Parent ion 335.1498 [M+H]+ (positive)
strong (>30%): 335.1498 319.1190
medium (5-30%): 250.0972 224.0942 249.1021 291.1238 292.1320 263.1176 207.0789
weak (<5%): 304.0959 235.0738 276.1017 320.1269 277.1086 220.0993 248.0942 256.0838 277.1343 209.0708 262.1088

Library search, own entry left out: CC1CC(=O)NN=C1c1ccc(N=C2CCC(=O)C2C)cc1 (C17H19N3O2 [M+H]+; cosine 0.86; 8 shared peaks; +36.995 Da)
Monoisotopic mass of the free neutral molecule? 334.1430
What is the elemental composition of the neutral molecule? C19H18N4O2
Which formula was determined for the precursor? C19H19N4O2+
Which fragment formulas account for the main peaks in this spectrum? 319.1190 C18H15N4O2+; 250.0972 C15H12N3O+; 224.0942 C14H12N2O+
What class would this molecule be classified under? Organoheterocyclic compounds > Benzimidazoles > Phenylbenzimidazoles
Predicted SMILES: COc1ccc(-c2nc3ccc(C4=NNC(=O)CC4C)cc3[nH]2)cc1
Compound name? pimobendan
MS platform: Orbitrap ID-X
Which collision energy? NCE 20/60 merged
